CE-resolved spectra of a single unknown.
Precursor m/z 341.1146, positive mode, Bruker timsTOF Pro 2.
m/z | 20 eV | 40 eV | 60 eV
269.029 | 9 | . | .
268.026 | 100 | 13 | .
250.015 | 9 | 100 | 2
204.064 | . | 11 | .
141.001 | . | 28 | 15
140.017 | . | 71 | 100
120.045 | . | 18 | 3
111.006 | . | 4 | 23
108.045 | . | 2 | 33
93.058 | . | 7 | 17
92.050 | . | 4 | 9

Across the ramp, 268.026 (C9H9F3NO3S+) is the base peak at the low end and 140.017 (C6H6NOS+) at the high end.
ADDUCT: [M+NH4]+
FRAGMENTS: 268.026 C9H9F3NO3S+; 250.015 C9H7F3NO2S+; 204.064 C9H9F3NO+; 141.001 C6H5O2S+; 140.017 C6H6NOS+; 120.045 C7H6NO+; 111.006 C3H2F3O+; 93.058 C6H7N+
FORMULA: C13H16F3NO3S
SMILES: CC(C)(C)S(=O)(=O)c1ccc(NC(=O)CC(F)(F)F)cc1
